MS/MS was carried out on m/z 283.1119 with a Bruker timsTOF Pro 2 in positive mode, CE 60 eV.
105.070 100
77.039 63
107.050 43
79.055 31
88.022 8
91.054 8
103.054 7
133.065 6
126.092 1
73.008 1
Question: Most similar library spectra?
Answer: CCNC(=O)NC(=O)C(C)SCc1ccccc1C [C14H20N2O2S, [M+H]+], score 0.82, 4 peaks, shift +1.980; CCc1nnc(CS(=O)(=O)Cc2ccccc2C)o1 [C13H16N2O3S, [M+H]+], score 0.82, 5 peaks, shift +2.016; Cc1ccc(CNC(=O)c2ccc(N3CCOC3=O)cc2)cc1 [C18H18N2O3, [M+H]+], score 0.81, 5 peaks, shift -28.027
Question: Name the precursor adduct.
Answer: [M+H]+
Question: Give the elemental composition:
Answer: C13H18N2O3S
Question: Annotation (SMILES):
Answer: O=C(NCc1ccccc1OCCO)C1CSCN1
